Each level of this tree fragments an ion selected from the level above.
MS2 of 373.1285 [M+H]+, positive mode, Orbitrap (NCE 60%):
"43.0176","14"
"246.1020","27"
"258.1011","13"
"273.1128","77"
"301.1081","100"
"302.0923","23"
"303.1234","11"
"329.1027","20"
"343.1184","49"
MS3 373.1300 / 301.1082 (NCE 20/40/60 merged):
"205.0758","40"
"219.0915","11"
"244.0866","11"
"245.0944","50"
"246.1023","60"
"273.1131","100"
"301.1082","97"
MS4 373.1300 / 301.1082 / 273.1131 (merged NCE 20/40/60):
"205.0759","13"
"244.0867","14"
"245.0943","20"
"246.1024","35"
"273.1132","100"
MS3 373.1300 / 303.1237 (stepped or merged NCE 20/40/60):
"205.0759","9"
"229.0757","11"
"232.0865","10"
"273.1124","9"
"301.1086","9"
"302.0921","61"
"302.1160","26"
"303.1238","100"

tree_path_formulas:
C21H17N4O3+, minus C3H4O2 gives C18H13N4O+, minus CO gives C17H13N4+
C21H17N4O3+, minus C3H2O2 gives C18H15N4O+
Formula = C21H16N4O3
Smiles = c1ccc(-n2nc(C)c3c(-c4ccco4)c4c(N)c(C(C)=O)oc4nc32)cc1
